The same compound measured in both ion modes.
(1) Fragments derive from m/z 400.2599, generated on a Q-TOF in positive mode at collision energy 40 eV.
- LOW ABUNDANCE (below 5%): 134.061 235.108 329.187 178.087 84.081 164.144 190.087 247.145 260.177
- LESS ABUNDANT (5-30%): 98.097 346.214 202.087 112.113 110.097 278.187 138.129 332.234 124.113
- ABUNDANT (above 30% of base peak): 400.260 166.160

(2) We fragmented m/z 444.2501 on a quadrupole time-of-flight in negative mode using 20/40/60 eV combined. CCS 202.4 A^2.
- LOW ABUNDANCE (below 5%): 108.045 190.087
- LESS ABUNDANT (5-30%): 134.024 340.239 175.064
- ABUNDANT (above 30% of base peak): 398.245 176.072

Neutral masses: 399.2526 from 400.2599 as [M+H]+; 399.2519 from 444.2501 as [M+HCOO]-.
1. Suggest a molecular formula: C23H33N3O3
2. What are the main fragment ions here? from the [M+H]+ precursor, 346.214 C19H28N3O3+; 202.087 C12H12NO2+; 166.160 C11H20N+; 112.113 C7H14N+; 98.097 C6H12N+
3. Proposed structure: CC(NC(=O)COc1cccc(NC(=O)C2CC2)c1)C1CCCN(C2CCC2)C1
